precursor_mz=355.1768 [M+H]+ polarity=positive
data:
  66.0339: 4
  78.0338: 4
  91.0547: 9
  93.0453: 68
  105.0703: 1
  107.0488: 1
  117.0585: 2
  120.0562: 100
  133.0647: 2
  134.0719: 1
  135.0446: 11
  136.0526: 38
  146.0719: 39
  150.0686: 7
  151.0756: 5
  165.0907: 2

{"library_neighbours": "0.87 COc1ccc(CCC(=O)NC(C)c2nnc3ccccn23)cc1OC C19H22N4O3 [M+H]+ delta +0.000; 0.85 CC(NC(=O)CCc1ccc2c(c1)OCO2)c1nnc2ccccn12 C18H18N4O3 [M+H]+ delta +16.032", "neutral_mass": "354.1692", "formula": "C19H22N4O3", "fragments": "146.0719 C8H8N3+; 135.0446 C8H7O2+; 120.0562 C6H6N3+", "diagnostic_ions": "91.0547 = benzyl/tropylium", "groups": "amide; methoxy; benzene ring; pyridine", "smiles": "COc1cccc(CCC(=O)NC(C)c2nnc3ccccn23)c1OC", "instrument": "Bruker timsTOF Pro 2", "collision_energy": "60 eV", "ccs": "172.5"}
